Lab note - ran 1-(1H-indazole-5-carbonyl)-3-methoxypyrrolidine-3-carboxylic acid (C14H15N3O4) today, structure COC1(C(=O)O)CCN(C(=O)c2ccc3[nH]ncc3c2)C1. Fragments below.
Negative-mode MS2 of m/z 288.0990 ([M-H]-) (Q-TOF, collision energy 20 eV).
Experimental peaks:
strong (>30%): 160.0519 244.1096 288.1002
medium (5-30%): 117.0454 212.0822
weak (<5%): 172.0521
